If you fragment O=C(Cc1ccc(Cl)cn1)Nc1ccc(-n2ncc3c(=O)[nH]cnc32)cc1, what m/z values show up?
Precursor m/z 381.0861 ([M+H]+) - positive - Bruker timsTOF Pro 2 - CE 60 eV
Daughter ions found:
strong (>30%): 126.0114
medium (5-30%): 90.0344 91.0420 99.0004 146.0724 156.0567 173.0828
weak (<5%): 72.9844 184.0512 201.0773
Ion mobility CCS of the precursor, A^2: 198.5
